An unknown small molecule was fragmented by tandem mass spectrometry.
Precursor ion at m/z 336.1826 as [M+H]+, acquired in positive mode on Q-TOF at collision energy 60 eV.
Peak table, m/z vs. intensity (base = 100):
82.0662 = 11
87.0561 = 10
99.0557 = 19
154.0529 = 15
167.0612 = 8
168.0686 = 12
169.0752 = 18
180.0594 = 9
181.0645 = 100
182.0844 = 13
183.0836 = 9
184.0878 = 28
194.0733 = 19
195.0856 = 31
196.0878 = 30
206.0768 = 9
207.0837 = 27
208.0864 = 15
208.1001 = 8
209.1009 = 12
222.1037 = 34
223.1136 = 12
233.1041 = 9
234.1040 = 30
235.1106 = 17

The [M+H]+ assignment implies a neutral mass of 336.1826 - 1.0073 = 335.1753 Da.
Candidate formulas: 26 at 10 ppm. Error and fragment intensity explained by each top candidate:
C19H21N5O +2.1 ppm, 86%
C11H25N7O3S +4.1 ppm, 82%
C14H21F4N5 +6.0 ppm, 55%
In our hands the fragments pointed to C19H21N5O: +2.1 ppm, RDBE 12.
Diagnostic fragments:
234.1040 C15H12N3+, loss of C4H10N2O
222.1037 C14H12N3+, loss of C5H10N2O
208.0864 C13H10N3+, loss of C6H12N2O
196.0878 C12H10N3+, loss of C7H12N2O
194.0733 C12H8N3+, loss of C7H14N2O
184.0878 C11H10N3+, loss of C8H12N2O
169.0752 C11H9N2+, loss of C8H13N3O
154.0529 C10H6N2+, loss of C9H16N3O
99.0557 C4H7N2O+, loss of C15H15N3
Structural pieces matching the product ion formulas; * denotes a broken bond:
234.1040 *c1cccc2c(N3CCCC(*)C3)c(C#N)cnc12
184.0878 *N(*)c1c(C#N)cnc2c(C)cccc12
169.0752 *c1c(C#N)cnc2c(C)cccc12
154.0529 *c1c(C#N)cnc2c(*)cccc12
This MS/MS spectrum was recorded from Cc1cccc2c(N3CCCC(N4CCNC4=O)C3)c(C#N)cnc12, which has the formula C19H21N5O.
